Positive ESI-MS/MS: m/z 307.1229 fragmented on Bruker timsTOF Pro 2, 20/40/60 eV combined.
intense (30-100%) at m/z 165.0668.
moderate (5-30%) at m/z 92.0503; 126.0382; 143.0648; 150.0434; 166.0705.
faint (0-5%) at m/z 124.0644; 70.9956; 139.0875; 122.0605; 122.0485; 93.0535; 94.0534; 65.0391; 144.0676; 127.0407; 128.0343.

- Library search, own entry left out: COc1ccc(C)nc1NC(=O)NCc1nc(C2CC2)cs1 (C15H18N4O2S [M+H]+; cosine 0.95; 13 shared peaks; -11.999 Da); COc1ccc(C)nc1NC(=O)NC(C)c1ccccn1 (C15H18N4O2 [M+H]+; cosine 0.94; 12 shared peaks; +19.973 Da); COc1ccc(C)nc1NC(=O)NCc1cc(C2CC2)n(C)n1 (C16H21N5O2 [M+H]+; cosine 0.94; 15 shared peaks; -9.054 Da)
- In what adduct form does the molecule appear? [M+H]+
- Formula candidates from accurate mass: C11H19FN4O3S (-1.8 ppm), C14H18N4O2S (+1.9 ppm), C13H20ClFN2O3 (+3.2 ppm), C7H18F3N6O2P (-8.1 ppm); 44 CHNOPSFCl formulas within 10 ppm
- Best-fit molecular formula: C14H18N4O2S
- Assign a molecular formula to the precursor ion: C14H19N4O2S+
- Annotate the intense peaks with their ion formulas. 165.0668 C8H9N2O2+; 150.0434 C7H6N2O2+; 143.0648 C6H11N2S+; 126.0382 C6H8NS+; 124.0644 C6H8N2O+; 92.0503 C6H6N+
- Annotated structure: CCc1nc(CNC(=O)Nc2nc(C)ccc2OC)cs1
